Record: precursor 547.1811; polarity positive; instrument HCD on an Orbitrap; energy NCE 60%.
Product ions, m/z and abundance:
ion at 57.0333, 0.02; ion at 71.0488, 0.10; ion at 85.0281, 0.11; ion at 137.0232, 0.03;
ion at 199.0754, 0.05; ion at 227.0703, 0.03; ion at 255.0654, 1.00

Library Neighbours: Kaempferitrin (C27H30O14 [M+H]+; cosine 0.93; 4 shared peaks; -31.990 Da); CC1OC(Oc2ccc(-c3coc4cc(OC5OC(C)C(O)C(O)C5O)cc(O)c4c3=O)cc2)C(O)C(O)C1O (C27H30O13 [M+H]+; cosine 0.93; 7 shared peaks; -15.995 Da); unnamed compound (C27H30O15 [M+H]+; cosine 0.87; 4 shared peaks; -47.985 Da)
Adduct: [M+H]+
Formula: C27H30O12
Rdbe: 13
Class: Phenylpropanoids and polyketides > Isoflavonoids > Isoflavonoid O-glycosides
Smiles: CC1OC(Oc2ccc(-c3coc4cc(OC5OC(C)C(O)C(O)C5O)ccc4c3=O)cc2)C(O)C(O)C1O
